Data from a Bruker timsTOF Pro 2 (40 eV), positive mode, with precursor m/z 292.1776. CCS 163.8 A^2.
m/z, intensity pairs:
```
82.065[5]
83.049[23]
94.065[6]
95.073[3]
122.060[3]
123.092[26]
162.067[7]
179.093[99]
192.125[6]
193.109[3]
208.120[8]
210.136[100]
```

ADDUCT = [M+H]+
NEUTRAL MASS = 291.1695
PRECURSOR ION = C14H22N5O2+
FRAGMENTS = 210.136 C9H16N5O+; 208.120 C9H14N5O+; 192.125 C9H14N5+; 179.093 C8H11N4O+; 162.067 C8H8N3O+; 94.065 C6H8N+; 83.049 C5H7O+; 82.065 C5H8N+
FORMULA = C14H21N5O2
RDBE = 7
GROUPS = amide; piperidine
SMILES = CNC(=O)c1nc(C2CCN(C(=O)C3CC3C)CC2)n[nH]1
NAME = N-methyl-3-{1-[(1S,2S)-2-methylcyclopropanecarbonyl]piperidin-4-yl}-1H-1,2,4-triazole-5-carboxamide
